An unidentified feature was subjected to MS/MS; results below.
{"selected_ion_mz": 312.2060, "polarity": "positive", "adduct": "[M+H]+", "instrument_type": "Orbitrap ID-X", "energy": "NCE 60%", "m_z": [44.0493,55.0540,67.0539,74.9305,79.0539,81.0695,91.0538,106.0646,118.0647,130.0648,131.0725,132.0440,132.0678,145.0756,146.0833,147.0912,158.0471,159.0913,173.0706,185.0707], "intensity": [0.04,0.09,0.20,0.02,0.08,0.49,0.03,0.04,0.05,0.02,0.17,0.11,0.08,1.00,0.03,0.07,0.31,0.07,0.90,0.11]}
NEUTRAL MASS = 311.1998
PRECURSOR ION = C19H26N3O+
FORMULA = C19H25N3O
SMILES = Cn1ccc2ccc(NC(=O)N3CC4CCCCCCC43)cc21
